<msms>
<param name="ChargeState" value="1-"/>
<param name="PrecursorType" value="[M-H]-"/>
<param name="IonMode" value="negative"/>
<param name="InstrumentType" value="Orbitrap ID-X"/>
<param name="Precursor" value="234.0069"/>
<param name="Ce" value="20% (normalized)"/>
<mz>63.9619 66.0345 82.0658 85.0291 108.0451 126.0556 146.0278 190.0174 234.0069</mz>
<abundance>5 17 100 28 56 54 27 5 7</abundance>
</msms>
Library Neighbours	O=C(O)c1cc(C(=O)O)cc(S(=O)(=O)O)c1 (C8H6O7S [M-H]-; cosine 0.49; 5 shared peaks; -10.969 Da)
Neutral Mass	235.0151
Candidate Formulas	C8H10FNO2S2 (+2.0 ppm), C10H6ClN3O2 (-2.9 ppm), C7H9NO6S (-3.8 ppm); 9 CHNOPSFCl formulas within 5 ppm
Formula	C7H9NO6S
Smiles	NC1(C(=O)O)CS(=O)(=O)C2C(C(=O)O)C21
